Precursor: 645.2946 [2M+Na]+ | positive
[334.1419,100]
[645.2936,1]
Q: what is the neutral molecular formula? C19H21NO3
Instrument: Bruker timsTOF Pro 2
CE: 20 eV
CCS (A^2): 255.9
